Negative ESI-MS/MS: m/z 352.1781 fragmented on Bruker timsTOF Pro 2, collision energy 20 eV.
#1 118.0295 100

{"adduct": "[M-H]-", "candidate_formulas": "C19H23N5O2 (+0.6 ppm), C19H31NOS2 (+1.9 ppm), C14H23F4N5O (+4.3 ppm), C11H24FN7O5 (+8.7 ppm), C17H33Cl2NO2 (-9.8 ppm); 33 CHNOPSFCl formulas within 10 ppm", "formula": "C19H23N5O2", "smiles": "COC1CC(c2nc(C3CC3)n[nH]2)N(CCOc2ccc(C#N)cc2)C1", "name": "4-{2-[(2S,4R)-2-(3-cyclopropyl-1H-1,2,4-triazol-5-yl)-4-methoxypyrrolidin-1-yl]ethoxy}benzonitrile"}
